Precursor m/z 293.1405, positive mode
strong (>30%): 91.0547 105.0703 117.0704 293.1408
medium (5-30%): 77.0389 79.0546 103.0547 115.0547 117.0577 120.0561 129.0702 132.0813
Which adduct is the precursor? [M+H]+
Formula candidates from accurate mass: C6H19ClF2N8O (-2.1 ppm), C17H16N4O (+2.8 ppm), C13H24O5S (-4.2 ppm), C9H20N6O3S (+5.0 ppm); 25 CHNOPSFCl formulas within 10 ppm
What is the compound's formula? C17H16N4O
What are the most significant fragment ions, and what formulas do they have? 117.0704 C9H9+; 115.0547 C9H7+; 105.0703 C8H9+; 91.0547 C7H7+; 77.0389 C6H5+
Substructure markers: 91.0547 = benzyl/tropylium; 77.0389 = phenyl
How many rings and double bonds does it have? 12
Structure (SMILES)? O=C(Cn1nnc2ccccc21)NC1CC1c1ccccc1
Instrument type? Bruker timsTOF Pro 2
Energy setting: 20/40/60 eV combined
Collision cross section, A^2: 175.0
